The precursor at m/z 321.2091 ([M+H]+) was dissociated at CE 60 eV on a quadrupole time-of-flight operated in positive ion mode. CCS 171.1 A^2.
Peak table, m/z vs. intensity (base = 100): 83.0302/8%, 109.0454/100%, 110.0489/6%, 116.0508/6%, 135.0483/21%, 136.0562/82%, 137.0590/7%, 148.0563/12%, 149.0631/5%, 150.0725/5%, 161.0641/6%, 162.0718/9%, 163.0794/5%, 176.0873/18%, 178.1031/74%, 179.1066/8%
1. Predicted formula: C17H25FN4O
2. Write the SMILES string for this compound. C(N)(=O)NC1CCN(Cc2c(F)cccc2N2CCCC2)CC1
